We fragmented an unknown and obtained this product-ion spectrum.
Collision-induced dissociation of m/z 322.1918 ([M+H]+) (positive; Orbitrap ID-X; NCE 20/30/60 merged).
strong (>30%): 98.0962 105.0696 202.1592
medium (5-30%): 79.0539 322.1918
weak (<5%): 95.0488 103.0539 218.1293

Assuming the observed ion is [M+H]+, M is 322.1918 - 1.0073 = 321.1845 Da.
Candidate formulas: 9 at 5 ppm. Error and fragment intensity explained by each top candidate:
C20H23N3O +1.3 ppm, 100%
C17H24FN3O2 -2.3 ppm, 100%
C18H28NO2P -3.9 ppm, 100%
Candidate C20H23N3O preferred (+1.3 ppm, RDBE 11); candidates such as C17H24FN3O2 achieve the same coverage only with more heteroatom kinds.
Taking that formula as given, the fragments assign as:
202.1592 C14H20N+, loss of C6H4N2O
105.0696 C8H9+, loss of C12H15N3O
103.0539 C8H7+, loss of C12H17N3O
98.0962 C6H12N+, loss of C14H12N2O
79.0539 C6H7+, loss of C14H17N3O
Substructure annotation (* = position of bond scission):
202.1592 *CC1CCN(C(C)c2ccccc2)CC1
105.0696 *C(C)c1ccccc1
103.0539 *C(C)c1ccccc1
98.0962 *CC1CCN(*)CC1
The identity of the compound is CC(c1ccccc1)N1CCC(COc2cc(C#N)ccn2)CC1, formula C20H23N3O.
